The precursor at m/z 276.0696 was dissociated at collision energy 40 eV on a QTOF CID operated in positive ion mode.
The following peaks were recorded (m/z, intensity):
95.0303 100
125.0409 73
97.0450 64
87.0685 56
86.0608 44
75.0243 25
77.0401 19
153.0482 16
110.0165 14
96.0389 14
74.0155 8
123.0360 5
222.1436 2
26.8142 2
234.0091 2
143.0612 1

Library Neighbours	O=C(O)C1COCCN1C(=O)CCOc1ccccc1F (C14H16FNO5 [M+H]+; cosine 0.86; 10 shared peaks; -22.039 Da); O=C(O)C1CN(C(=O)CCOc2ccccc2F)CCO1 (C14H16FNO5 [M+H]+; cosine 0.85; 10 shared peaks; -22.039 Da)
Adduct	[M+H]+
Candidate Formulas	C11H14FNO4S (-1.6 ppm), C12H10FN5S (-6.4 ppm), C8H16Cl2FN3O2 (+7.1 ppm); 33 CHNOPSFCl formulas within 10 ppm
Formula	C11H14FNO4S
Smiles	COc1cc(S(=O)(=O)N2CCOCC2)ccc1F
